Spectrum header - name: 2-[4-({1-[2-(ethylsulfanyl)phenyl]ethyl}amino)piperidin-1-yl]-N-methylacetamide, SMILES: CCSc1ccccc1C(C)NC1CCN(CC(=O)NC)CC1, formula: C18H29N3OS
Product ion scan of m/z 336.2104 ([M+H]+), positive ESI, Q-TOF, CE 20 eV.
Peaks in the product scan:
strong (>30%): 165.0738 [C10H13S+] 172.1450 [C8H18N3O+] 336.2106 [C18H30N3OS+]
medium (5-30%): 155.1188 [C8H15N2O+] 167.0702
weak (<5%): 137.0425 [C8H9S+]
CCS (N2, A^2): 179.8
